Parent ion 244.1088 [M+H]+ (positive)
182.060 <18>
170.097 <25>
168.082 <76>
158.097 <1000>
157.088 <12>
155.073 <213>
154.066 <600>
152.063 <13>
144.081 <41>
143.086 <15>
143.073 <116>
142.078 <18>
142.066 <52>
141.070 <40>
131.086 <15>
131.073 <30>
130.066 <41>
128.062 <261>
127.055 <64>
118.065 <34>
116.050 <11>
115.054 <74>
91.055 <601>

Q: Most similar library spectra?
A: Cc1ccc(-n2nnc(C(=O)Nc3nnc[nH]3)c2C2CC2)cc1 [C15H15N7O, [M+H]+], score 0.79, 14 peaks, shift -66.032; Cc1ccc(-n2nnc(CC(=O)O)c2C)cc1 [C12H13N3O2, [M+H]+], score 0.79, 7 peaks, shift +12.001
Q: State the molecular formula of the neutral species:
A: C13H13N3O2
Q: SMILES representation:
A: Cc1ccc(-n2nnc(C(=O)O)c2C2CC2)cc1
Q: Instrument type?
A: Bruker timsTOF Pro 2
Q: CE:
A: 40 eV
Q: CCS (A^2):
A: 154.2
